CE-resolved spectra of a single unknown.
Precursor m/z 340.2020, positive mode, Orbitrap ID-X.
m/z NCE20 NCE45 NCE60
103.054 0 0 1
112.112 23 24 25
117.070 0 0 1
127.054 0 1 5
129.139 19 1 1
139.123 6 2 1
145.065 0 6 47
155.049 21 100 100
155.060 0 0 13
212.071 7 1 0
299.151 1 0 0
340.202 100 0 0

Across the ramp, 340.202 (C20H26N3O2+) is the base peak at the low end and 155.049 (C11H7O+) at the high end.
Q: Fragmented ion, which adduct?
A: [M+H]+
Q: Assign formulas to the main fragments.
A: 155.049 C11H7O+, 129.139 C7H17N2+, 112.112 C7H14N+
Q: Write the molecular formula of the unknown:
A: C20H25N3O2
Q: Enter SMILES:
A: C1CC(CNC(=O)CNC(=O)c2ccc3ccccc3c2)CCN1C
